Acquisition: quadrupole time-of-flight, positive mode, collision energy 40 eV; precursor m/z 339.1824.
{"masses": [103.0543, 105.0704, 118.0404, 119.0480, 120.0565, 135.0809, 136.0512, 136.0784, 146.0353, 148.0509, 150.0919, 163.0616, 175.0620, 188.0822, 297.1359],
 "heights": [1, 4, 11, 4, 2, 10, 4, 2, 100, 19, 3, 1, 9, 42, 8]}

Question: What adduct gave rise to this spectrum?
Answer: [M+H]+
Question: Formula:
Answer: C19H22N4O2
Question: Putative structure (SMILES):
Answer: COc1ccccc1CCNC(=O)c1cnc2c(cnn2C(C)C)c1
